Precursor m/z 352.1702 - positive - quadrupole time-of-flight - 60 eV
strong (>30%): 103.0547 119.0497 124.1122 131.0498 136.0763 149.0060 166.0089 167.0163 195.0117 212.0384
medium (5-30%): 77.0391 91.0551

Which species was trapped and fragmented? [M+H]+. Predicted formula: C17H25N3O3S. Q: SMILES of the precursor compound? C1CC(NC(=O)c2cc(C)c(C)c(S(N)(=O)=O)c2)CCN1C1CC1.
